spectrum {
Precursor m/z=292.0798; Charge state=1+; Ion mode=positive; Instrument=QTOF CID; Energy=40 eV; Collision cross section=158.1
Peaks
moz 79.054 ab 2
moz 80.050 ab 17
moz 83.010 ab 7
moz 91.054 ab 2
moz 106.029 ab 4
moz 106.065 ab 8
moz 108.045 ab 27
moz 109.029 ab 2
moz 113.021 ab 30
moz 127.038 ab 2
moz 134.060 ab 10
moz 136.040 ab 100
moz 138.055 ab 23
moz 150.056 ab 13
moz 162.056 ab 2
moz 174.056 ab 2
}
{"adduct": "[M+H]+", "neutral_mass": "291.0718", "precursor_ion": "C12H13F3NO4+", "formula": "C12H12F3NO4", "rdbe": "6", "smiles": "O=C(CCOCC(F)(F)F)Nc1ccc2c(c1)OCO2"}
